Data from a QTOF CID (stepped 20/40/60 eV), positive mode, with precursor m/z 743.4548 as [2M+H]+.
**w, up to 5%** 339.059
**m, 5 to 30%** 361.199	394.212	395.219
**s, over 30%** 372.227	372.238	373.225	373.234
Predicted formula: C18H33N3O3S
